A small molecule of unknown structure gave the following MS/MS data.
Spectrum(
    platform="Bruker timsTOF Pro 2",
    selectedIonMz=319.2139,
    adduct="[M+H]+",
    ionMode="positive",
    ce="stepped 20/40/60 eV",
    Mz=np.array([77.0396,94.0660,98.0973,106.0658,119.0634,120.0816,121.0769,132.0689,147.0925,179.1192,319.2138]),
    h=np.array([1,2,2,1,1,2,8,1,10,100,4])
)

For [M+H]+ the neutral molecule weighs 319.2139 - 1.0073 = 318.2066.
Within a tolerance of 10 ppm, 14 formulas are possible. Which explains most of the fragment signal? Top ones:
C10H26N10S +1.1 ppm, 90%
C17H26N4O2 +3.3 ppm, 99%
C12H24F2N8 -8.1 ppm, 91%
C10H23FN10O +8.1 ppm, 92%
We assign C17H26N4O2, which fits the MS/MS peaks best (+3.3 ppm; RDBE = 7).
Assign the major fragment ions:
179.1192 C10H15N2O+, loss of C7H12N2O
147.0925 C9H11N2+, loss of C8H16N2O2
121.0769 C7H9N2+, loss of C10H18N2O2
Spectrum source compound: COCCn1cc2c(n1)C(NC(=O)N1CCC=C(C)C1)CCC2, C17H26N4O2.
